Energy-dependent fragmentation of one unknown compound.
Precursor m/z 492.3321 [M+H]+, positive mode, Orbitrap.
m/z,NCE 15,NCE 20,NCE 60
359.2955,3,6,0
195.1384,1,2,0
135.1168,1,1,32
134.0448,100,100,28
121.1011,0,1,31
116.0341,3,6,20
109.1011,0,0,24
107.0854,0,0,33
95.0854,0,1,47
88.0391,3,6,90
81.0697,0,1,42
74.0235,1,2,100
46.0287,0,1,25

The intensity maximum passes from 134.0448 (C4H8NO4+) at low energy to 74.0235 (C2H4NO2+) at high energy.
{"fragments": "135.1168 C10H15+; 134.0448 C4H8NO4+; 121.1011 C9H13+; 116.0341 C4H6NO3+; 109.1011 C8H13+; 107.0854 C8H11+; 95.0854 C7H11+; 88.0391 C3H6NO2+", "formula": "C28H45NO6", "smiles": "CC(CCC(=O)O)C1CCC2C3CCC4CC(OC(=O)C(N)CC(=O)O)CCC4(C)C3CCC12C", "name": "alpha-2,3-sialyltransferase-IN-1"}
